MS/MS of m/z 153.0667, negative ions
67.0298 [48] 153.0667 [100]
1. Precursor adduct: [M-H]-
2. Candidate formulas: C7H10N2O2 (-1.6 ppm)
3. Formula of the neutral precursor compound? C7H10N2O2
4. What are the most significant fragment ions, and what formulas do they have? 67.0298 C3H3N2-
5. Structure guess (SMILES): c1c(C)cnn1C(C)C(=O)O
6. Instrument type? Orbitrap ID-X
7. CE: NCE 20
